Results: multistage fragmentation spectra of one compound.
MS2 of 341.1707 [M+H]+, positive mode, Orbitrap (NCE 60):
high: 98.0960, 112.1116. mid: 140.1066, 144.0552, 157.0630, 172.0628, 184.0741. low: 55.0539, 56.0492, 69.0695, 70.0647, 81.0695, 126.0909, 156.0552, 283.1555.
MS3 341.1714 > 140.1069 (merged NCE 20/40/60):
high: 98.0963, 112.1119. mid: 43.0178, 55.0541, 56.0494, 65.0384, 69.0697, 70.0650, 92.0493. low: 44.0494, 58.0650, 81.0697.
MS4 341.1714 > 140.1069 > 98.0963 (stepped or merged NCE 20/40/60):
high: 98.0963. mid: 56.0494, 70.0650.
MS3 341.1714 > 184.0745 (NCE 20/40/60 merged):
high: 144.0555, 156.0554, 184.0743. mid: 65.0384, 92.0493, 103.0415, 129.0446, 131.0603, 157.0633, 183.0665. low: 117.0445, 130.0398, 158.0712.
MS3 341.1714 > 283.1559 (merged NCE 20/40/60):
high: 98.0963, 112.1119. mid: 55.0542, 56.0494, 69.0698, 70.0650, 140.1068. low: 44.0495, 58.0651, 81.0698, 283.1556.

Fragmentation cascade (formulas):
C17H21N6O2+ -(C9H7N5O)-> C8H14NO+ -(C2H2O)-> C6H12N+
C17H21N6O2+ -(C7H13N2O2)-> C10H8N4+
C17H21N6O2+ -(CH2N2O)-> C16H19N4O+
Suggest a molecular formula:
C17H20N6O2
Molecular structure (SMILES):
CC1CCCN(C(=O)Cn2c(-c3nonc3N)nc3ccccc32)C1
